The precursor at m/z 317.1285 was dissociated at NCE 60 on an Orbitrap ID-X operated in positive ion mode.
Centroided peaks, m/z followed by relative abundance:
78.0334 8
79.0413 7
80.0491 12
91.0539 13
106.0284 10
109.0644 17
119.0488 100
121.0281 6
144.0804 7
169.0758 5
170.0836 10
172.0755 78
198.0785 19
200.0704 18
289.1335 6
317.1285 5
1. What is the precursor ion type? [M+H]+
2. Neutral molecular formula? C20H16N2O2
3. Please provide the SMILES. Cc1cccc(C(=O)Nc2ccc(C(=O)c3ccncc3)cc2)c1
4. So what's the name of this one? N-(4-isonicotinoylphenyl)-3-methylbenzamide
